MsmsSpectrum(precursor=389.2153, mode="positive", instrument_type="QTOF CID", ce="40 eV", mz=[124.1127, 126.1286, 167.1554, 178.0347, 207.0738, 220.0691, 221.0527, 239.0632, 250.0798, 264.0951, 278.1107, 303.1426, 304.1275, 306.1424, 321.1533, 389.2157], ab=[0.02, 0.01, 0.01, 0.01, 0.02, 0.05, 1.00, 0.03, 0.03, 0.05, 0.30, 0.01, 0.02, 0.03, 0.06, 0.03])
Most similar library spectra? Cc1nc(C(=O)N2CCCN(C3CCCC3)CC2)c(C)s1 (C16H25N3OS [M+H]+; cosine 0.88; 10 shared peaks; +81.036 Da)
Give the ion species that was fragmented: [M+H]+
Monoisotopic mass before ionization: 388.2075
Suggest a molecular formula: C21H26F2N4O
Report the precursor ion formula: C21H27F2N4O+
What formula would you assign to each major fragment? 321.1533 C16H19F2N4O+; 278.1107 C14H14F2N3O+; 221.0527 C11H7F2N2O+
Name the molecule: 1-cyclopentyl-4-[1-(2,4-difluorophenyl)-5-methyl-1H-pyrazole-3-carbonyl]-1,4-diazepane
Annotated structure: c1(C)cc(C(=O)N2CCCN(C3CCCC3)CC2)nn1-c1ccc(F)cc1F
